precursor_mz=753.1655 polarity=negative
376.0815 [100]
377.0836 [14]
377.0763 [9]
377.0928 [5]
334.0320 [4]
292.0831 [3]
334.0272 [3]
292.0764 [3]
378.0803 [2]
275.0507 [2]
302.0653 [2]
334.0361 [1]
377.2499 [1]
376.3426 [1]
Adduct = [2M-H]-
Neutral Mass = 377.0868
Formula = C17H19N3O3S2
Instrument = Bruker timsTOF Pro 2
Collision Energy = 40 eV
Ccs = 266.1
